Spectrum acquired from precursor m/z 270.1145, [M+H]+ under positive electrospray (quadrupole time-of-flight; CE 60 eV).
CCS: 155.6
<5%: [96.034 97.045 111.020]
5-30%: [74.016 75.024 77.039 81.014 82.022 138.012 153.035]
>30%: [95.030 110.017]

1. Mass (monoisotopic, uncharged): 269.1063
2. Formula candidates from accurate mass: C13H16FNO4 (+3.3 ppm), C10H21Cl2N3O (+3.9 ppm), C11H21F2NS2 (-4.2 ppm), C9H15N7OS (+5.0 ppm), C14H17F2NS (+8.3 ppm); 19 CHNOPSFCl formulas within 10 ppm
3. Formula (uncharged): C13H16FNO4
4. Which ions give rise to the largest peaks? 153.035 C8H6FO2+; 138.012 C7H3FO2+; 110.017 C6H3FO+; 95.030 C6H4F+; 82.022 C5H3F+
5. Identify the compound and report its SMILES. COC(=O)C(C)(C)NC(=O)c1cc(F)ccc1OC
6. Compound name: methyl 2-[(5-fluoro-2-methoxyphenyl)formamido]-2-methylpropanoate
